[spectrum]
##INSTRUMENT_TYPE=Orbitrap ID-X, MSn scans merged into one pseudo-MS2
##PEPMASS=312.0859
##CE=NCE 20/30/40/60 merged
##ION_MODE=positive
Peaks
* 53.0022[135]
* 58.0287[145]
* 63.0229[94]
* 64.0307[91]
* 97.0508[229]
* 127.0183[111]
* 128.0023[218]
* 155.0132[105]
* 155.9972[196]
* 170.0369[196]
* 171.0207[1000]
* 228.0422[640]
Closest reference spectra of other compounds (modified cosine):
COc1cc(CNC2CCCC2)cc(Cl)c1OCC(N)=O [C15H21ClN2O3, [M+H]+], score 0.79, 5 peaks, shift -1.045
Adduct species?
[M+H]+
Formulas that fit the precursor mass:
C12H14ClN5O3 (+0.3 ppm), C15H15F2NO2S (-1.7 ppm), C11H22NO3PS2 (+2.4 ppm), C8H15F2N7S2 (-3.9 ppm); 29 CHNOPSFCl formulas within 5 ppm
What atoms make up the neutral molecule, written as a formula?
C12H14ClN5O3
Annotate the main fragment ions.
228.0422 C10H11ClNO3+; 171.0207 C8H8ClO2+; 155.9972 C7H5ClO2+; 128.0023 C6H5ClO+; 97.0508 C3H5N4+
Groups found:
amide, methoxy, benzene ring, aryl chloride
What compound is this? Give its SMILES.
COc1cc(CNc2ncn[nH]2)cc(Cl)c1OCC(N)=O
